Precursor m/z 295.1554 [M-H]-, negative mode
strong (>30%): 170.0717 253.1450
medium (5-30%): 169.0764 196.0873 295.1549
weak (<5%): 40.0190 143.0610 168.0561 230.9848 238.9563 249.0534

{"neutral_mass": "296.1637", "formula": "C17H20N4O", "fragments": "253.1450 C15H17N4-, 196.0873 C12H10N3-, 170.0717 C10H8N3-, 169.0764 C11H9N2-, 143.0610 C9H7N2-, 40.0190 C2H2N-", "smiles": "CC(=O)N1CCC(Nc2cc(-c3ccccc3)ncn2)CC1", "instrument": "Orbitrap ID-X, MSn scans merged into one pseudo-MS2", "collision_energy": "merged NCE 20/30/40/60"}
